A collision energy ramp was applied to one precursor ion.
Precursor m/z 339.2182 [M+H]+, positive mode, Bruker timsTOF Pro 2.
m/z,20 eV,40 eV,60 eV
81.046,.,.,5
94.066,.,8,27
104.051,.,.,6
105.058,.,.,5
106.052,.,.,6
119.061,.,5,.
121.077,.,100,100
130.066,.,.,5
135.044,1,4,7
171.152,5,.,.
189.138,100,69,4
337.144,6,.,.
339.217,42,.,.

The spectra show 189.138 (C12H17N2+) as the strongest signal at low energy, with 121.077 (C7H9N2+) taking its place at high energy.
Fragments: 189.138 C12H17N2+, 121.077 C7H9N2+, 94.066 C6H8N+
Formula: C20H26N4O
Smiles: O=C(CCc1cccnc1)NC1CCCc2cn(C3CCCC3)nc21
